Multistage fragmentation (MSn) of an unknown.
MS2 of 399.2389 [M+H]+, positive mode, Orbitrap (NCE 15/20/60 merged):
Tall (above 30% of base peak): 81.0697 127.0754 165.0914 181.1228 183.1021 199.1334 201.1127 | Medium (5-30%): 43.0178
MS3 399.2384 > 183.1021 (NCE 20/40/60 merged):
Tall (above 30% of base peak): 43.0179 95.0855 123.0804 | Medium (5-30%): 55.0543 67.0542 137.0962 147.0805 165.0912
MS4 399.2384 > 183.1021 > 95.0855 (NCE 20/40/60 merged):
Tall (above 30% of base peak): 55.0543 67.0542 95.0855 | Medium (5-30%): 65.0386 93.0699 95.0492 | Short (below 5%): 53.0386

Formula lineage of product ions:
C21H35O7+ -(C11H20O4)-> C10H15O3+ -(C3H4O3)-> C7H11+
Question: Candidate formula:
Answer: C21H34O7
Question: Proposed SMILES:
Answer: CCC(CC1CCC(C(C)C(=O)O)O1)OC(=O)C(C)C1CCC(CC(C)=O)O1
